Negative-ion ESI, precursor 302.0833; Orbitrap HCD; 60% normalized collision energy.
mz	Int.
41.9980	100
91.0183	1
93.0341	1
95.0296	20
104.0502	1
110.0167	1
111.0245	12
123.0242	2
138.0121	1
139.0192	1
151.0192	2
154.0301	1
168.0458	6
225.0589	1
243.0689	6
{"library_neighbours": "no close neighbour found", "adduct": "[M-H]-", "candidate_formulas": "C14H16F3NOS (+0.4 ppm), C16H14FNO4 (-0.4 ppm), C11H23ClFNOS2 (+4.0 ppm), C13H15F2NO5 (-4.1 ppm); 27 CHNOPSFCl formulas within 5 ppm", "formula": "C16H14FNO4", "fragments": "243.0689 C14H10FNO2-, 95.0296 C6H4F-, 41.9980 CNO-", "rdbe": "10", "smiles": "COc1ccc(F)cc1C(=O)NCc1ccc(C(=O)O)cc1"}
